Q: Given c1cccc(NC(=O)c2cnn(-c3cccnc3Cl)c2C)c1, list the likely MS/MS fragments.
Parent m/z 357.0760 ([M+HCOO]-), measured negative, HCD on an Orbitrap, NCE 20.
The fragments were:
strong (>30%): 311.0695
medium (5-30%): 44.9977 192.0323
